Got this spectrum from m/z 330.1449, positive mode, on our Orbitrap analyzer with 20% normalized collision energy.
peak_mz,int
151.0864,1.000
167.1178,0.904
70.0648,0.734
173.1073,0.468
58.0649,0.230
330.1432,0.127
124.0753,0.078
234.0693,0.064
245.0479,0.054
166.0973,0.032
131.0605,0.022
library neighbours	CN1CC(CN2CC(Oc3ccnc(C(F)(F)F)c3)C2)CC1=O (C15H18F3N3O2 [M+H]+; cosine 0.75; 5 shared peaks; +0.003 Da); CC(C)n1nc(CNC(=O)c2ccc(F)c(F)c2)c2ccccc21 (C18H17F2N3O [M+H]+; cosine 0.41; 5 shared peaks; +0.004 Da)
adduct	[M+H]+
neutral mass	329.1376
formula	C17H19N3O4
fragments	166.0973 C8H12N3O+, 151.0864 C8H11N2O+
smiles	c1cc(C(=O)OC)ccc1C(=O)NCc1nn(C)c2c1COCC2
